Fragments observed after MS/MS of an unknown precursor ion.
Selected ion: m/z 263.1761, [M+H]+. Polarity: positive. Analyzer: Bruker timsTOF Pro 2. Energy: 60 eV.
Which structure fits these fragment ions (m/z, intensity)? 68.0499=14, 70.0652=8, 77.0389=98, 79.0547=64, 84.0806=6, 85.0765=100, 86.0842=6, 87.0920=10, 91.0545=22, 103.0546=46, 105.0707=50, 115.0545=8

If [M+H]+ is correct, the neutral compound is 263.1761 - 1.0073 = 262.1688 Da.
10 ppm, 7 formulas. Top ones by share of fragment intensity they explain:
C8H22N8S 0.0 ppm, 48%
C15H22N2O2 +2.7 ppm, 100%
C10H23ClN6 +5.9 ppm, 33%
C8H19FN8O +8.5 ppm, 50%
Fragment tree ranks C15H22N2O2 first (+2.7 ppm, RDBE 6).
Can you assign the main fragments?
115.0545 C9H7+, loss of C6H16N2O2
105.0707 C8H9+, loss of C7H14N2O2
103.0546 C8H7+, loss of C7H16N2O2
91.0545 C7H7+, loss of C8H16N2O2
87.0920 C4H11N2+, loss of C11H12O2
85.0765 C4H9N2+, loss of C11H14O2
79.0547 C6H7+, loss of C9H16N2O2
77.0389 C6H5+, loss of C9H18N2O2; phenyl
68.0499 C4H6N+, loss of C11H17NO2
Portions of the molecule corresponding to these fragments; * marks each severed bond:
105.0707 *c1ccc(C)cc1C
103.0546 *c1ccc(C)cc1C
87.0920 *N1CCNCC1
85.0765 *N1CCNCC1
Pretty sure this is Cc1ccc(OC(C)C(=O)N2CCNCC2)c(C)c1 - formula checks out as C15H22N2O2.
